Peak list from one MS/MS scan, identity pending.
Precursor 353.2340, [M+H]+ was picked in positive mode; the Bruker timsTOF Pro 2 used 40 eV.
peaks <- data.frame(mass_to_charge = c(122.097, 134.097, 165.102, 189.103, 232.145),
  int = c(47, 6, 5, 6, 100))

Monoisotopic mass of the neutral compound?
352.2263
Which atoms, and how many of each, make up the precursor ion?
C21H29N4O+
Interpreted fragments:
232.145 C13H18N3O+, 189.103 C11H13N2O+, 122.097 C8H12N+
Assignment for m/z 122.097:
C8H12N+
Loss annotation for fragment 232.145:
C8H11N
Molecular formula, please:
C21H28N4O
From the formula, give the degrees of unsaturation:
10
Annotated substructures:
tertiary amine; pyridine; pyrrolidine
Connectivity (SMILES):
Cc1cnc(CCN2CC3CCCC3(c3nnc(C4CC4)o3)C2)c(C)c1
